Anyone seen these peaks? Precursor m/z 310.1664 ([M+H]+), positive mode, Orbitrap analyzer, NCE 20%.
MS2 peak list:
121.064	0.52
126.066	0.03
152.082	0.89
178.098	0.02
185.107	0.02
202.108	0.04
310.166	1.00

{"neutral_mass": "309.1590", "precursor_ion": "C17H20N5O+", "formula": "C17H19N5O", "rdbe": "11", "smiles": "COc1ccnc(N2CCN(Cc3ccc(C#N)cc3)CC2)n1"}
